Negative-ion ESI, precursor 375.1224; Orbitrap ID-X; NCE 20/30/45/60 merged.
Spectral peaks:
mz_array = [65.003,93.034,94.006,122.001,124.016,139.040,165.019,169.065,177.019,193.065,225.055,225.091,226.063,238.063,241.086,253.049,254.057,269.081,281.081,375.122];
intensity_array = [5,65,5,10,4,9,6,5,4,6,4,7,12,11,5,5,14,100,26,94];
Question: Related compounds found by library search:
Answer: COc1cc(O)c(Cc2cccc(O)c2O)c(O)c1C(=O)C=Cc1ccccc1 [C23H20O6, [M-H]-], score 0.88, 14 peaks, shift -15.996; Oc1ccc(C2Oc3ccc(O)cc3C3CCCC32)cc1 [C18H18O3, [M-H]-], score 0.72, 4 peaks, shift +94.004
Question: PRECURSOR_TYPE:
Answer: [M-H]-
Question: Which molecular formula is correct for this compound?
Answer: C23H20O5
Question: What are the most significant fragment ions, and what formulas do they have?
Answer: 281.081 C17H13O4-, 269.081 C16H13O4-, 254.057 C15H10O4-, 226.063 C14H10O3-, 93.034 C6H5O-
Question: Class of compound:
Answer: Phenylpropanoids and polyketides > Diarylheptanoids > Linear diarylheptanoids
Question: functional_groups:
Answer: ketone, phenol, methoxy, benzene ring
Question: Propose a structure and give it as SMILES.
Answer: COc1cc(O)c(Cc2ccccc2O)c(O)c1C(=O)C=Cc1ccccc1
